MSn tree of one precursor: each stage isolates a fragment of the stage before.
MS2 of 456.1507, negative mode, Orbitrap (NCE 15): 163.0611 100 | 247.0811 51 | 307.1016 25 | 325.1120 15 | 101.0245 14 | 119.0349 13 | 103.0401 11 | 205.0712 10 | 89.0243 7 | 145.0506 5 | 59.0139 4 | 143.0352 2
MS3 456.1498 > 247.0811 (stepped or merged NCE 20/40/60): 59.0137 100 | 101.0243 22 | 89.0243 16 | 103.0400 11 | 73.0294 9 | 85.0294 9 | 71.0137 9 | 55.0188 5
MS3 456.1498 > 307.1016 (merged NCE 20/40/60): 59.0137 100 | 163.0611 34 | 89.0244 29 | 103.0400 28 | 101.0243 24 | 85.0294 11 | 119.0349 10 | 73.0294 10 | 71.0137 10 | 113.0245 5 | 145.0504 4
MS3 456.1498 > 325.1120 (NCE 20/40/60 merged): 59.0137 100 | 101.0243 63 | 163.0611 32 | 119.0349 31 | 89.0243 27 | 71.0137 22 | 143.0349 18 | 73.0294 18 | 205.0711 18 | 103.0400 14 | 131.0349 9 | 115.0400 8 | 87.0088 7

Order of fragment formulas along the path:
C20H26NO11- -(C10H11NO4)-> C10H15O7-
C20H26NO11- -(C8H7NO2)-> C12H19O9-
C20H26NO11- -(C8H5NO)-> C12H21O10-
1. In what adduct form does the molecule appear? [M-H]-
2. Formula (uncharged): C20H27NO11
3. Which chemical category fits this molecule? Organooxygen compounds / Carbohydrates and carbohydrate conjugates
4. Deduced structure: C1(C)OC(OC2C(OC(C#N)c3ccc(O)cc3)OC(CO)C(O)C2O)C(O)C(O)C1O
